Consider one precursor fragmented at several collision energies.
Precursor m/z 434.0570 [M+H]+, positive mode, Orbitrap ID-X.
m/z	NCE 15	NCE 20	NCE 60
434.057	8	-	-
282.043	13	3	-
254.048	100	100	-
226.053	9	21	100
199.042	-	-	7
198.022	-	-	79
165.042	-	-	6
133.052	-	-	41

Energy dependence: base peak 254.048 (C14H9ClN3+) at low CE -> 226.053 (C10H12NO3S+) at high CE.
FRAGMENTS	254.048 C14H9ClN3+; 226.053 C10H12NO3S+; 198.022 C8H8NO3S+
FORMULA	C19H16ClN3O5S
NAME	4-{[3-(2-CHLOROPHENYL)-1,2,4-OXADIAZOL-5-YL]METHYL}-6-(ETHANESULFONYL)-3,4-DIHYDRO-2H-1,4-BENZOXAZIN-3-ONE
SMILES	CCS(=O)(=O)c1ccc2c(c1)N(Cc1nc(-c3ccccc3Cl)no1)C(=O)CO2
